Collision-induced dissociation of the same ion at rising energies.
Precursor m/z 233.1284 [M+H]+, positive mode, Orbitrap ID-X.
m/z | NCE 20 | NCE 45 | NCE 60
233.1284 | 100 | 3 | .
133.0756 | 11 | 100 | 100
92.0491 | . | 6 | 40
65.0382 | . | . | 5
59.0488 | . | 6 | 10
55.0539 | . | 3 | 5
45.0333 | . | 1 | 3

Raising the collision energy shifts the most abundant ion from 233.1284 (C13H17N2O2+) to 133.0756 (C8H9N2+).
Exercise: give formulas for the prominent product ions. 133.0756 C8H9N2+; 59.0488 C3H7O+. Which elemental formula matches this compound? C13H16N2O2. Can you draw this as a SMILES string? Cc1nc2ccccc2n1C(C(=O)O)C(C)C.
